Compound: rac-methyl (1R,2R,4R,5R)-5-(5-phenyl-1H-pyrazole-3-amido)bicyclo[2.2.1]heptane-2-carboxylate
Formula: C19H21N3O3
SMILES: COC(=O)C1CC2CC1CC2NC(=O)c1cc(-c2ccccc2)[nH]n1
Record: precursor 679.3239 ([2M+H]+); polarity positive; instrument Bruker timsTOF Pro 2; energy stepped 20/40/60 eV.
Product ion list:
340.1660:1.00 (C19H22N3O3+)
308.1407:0.37 (C18H18N3O2+)
171.0542:0.10 (C10H7N2O+)
Collision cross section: 283.0
